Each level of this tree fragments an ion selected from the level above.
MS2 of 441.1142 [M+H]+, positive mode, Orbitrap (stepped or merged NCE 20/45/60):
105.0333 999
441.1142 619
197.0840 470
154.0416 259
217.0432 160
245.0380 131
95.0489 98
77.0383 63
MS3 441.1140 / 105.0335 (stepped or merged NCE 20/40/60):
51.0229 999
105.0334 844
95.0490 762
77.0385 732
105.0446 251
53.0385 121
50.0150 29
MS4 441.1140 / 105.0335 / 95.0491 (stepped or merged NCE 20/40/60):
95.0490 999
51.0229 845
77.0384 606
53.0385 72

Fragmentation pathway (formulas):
C22H22ClN4O2S+, minus C15H17ClN4OS gives C7H5O+
1. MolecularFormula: C22H21ClN4O2S
2. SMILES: O=C(Nc1nc(CC(=O)N2CCN(c3ccccc3Cl)CC2)cs1)c1ccccc1
